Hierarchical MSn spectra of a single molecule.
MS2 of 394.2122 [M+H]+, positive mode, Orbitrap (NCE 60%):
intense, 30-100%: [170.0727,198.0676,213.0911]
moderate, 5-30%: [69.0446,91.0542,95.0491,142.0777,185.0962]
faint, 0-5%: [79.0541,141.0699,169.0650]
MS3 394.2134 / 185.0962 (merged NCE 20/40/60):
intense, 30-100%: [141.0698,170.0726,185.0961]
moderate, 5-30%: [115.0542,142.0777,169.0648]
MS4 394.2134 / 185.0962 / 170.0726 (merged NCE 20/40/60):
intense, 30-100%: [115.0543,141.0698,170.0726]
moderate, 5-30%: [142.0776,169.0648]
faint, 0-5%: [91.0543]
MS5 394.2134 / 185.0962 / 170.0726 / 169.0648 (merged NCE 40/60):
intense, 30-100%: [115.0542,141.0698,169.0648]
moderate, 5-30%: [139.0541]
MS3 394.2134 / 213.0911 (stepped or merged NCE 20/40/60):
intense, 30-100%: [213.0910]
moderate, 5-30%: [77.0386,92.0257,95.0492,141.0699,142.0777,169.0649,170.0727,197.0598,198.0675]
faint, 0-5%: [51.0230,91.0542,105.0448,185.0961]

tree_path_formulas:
C23H28N3O3+, minus C10H15N3O2 gives C13H13O+, minus CH3 gives C12H10O+, minus H gives C12H9O+
C23H28N3O3+, minus C9H15N3O gives C14H13O2+
Formula: C23H27N3O3
Smiles: C(C1CC(O)C(NCc2ccc(Oc3ccccc3OC)cc2)C1)n1ccnc1
